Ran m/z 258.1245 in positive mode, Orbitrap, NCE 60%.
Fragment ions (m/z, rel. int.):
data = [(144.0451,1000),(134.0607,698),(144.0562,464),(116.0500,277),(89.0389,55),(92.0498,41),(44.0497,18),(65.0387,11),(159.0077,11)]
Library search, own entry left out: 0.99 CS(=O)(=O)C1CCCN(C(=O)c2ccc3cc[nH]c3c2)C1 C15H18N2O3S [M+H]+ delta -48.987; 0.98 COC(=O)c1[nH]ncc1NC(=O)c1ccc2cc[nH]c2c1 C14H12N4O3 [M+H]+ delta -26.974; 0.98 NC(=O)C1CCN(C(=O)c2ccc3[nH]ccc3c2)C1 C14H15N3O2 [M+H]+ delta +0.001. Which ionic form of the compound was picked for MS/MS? [M+H]+. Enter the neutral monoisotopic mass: 257.1164. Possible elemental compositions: C7H15N9S (+0.4 ppm), C9H18F3N3S (-0.5 ppm), C11H16FN3O3 (-1.3 ppm), C14H15N3O2 (+3.1 ppm), C12H20NO3P (-3.3 ppm); 8 CHNOPSFCl formulas within 5 ppm. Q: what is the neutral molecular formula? C14H15N3O2. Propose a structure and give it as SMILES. O=C1CN(C(=O)c2ccc3cc[nH]c3c2)CCCN1. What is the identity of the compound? 4-(1H-indole-6-carbonyl)-1,4-diazepan-2-one.
